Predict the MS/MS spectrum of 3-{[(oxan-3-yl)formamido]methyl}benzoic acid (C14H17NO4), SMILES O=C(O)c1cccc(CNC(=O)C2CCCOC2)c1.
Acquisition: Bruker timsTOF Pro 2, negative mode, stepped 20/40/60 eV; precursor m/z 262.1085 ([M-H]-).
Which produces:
strong (>30%): 218.119 128.071 262.108
medium (5-30%): 98.060
